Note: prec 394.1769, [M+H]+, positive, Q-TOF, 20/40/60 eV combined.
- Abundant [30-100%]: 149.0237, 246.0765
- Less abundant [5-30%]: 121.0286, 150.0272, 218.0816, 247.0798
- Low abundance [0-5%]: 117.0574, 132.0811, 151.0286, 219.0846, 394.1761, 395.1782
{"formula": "C22H23N3O4", "smiles": "O=C(NCc1ccc2c(c1)CNC2)C1CCCN1C(=O)c1ccc2c(c1)OCO2"}
